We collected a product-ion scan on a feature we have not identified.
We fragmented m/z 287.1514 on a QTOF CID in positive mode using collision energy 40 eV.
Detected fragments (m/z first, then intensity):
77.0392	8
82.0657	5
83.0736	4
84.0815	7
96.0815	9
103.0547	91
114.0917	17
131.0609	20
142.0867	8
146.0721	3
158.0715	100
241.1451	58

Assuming [M+H]+, what neutral mass results? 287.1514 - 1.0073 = 286.1441 Da.
Within 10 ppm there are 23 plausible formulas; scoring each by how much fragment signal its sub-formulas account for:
C12H19FN4O3 0.0 ppm, 63%
C15H18N4O2 +4.0 ppm, 100%
C10H16F2N8 -8.7 ppm, 67%
C8H15FN10O +9.4 ppm, 82%
Unlike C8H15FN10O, C15H18N4O2 can explain m/z 241.1451, namely as C14H17N4+.
Fragment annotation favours C15H18N4O2, with a +4.0 ppm error and RDBE of 9.
Fragment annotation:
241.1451 C14H17N4+, loss of formic acid (or H2O + CO) (CH2O2)
158.0715 C9H8N3+, loss of C6H11NO2
142.0867 C7H12NO2+, loss of C8H7N3
114.0917 C6H12NO+, loss of C9H7N3O
96.0815 C6H10N+, loss of C9H9N3O2
Portions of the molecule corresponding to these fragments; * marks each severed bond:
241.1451 *C1(C)CCCN1Cc1ncn(-c2ccccc2)n1
158.0715 *Cc1ncn(-c2ccccc2)n1
142.0867 *CN1CCCC1(C)C(=O)O
114.0917 *C(=O)C1(C)CCCN1*
Best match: CC1(C(=O)O)CCCN1Cc1ncn(-c2ccccc2)n1 [C15H18N4O2]
